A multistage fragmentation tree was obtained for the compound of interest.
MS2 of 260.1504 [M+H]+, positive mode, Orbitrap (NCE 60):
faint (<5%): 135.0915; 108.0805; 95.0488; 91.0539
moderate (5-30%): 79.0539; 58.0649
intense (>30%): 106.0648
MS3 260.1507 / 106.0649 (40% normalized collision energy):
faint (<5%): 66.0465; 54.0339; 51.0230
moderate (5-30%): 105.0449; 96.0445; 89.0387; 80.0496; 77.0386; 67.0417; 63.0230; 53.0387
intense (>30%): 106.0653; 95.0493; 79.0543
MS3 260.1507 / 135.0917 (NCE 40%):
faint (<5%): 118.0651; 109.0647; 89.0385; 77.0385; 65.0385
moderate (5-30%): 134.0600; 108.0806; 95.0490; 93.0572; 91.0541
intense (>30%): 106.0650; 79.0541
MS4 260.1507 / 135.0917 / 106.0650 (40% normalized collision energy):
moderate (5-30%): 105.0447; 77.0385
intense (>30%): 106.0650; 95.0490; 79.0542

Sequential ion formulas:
C13H18N5O+, minus C6H10N4O gives C7H8N+
C13H18N5O+, minus C5H7N3O gives C8H11N2+, minus CH3N gives C7H8N+
1. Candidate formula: C13H17N5O
2. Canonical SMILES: CC(CN)C(=O)Nc1cccc(Cn2cncn2)c1
